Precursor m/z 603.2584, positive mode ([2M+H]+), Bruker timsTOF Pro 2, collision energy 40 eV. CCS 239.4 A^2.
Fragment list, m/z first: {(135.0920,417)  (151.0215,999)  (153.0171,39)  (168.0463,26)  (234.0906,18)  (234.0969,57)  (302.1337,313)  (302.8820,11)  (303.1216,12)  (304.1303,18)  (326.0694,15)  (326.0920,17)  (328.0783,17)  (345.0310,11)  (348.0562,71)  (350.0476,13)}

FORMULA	C16H19N3OS
FRAGMENTS	302.1337 C16H20N3OS+, 151.0215 C8H7OS+, 135.0920 C8H11N2+
SMILES	C1CCCC(c2cn[nH]c2)N1C(=O)c1ccccc1SC
